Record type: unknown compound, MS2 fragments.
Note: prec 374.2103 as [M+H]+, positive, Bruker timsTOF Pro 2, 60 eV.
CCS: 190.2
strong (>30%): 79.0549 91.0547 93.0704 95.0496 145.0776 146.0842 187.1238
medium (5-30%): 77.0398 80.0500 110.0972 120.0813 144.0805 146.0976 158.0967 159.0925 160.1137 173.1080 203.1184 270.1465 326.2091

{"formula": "C18H24FN7O", "smiles": "O=C(NCC12CCCC1CN(c1ccc3nnnn3n1)C2)C1(F)CCCC1"}
